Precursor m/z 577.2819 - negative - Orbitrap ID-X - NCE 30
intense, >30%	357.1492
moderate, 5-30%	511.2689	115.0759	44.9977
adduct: [M+HCOO]-
formula: C30H41FO7
fragments: 511.2689 C30H39O7-; 115.0759 C6H11O2-; 44.9977 CHO2-
class: Lipids and lipid-like molecules > Steroids and steroid derivatives > Pregnane steroids
name: Triamcinolone hexacetonide
smiles: CC(C)(C)CC(=O)OCC(=O)C12OC(C)(C)OC1CC1C3CCC4=CC(=O)C=CC4(C)C3(F)C(O)CC12C
